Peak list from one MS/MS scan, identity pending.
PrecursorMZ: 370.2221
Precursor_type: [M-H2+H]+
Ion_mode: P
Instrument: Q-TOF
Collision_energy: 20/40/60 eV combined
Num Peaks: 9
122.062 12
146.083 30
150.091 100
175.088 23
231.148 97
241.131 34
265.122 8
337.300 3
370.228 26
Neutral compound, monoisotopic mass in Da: 371.2321
Parent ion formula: C20H28N5O2+
Which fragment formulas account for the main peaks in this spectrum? 231.148 C14H19N2O+; 175.088 C10H11N2O+; 150.091 C9H12NO+; 146.083 C9H10N2+
Give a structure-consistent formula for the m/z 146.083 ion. C9H10N2+
Assign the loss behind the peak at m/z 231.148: C6H9N3O
MolecularFormula: C20H29N5O2
How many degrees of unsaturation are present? 9
What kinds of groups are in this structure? amide, tertiary amine
Resolved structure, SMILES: CCn1c(C)cc(C(=O)N2CCCN(Cc3noc(C4CC4)n3)CC2)c1C
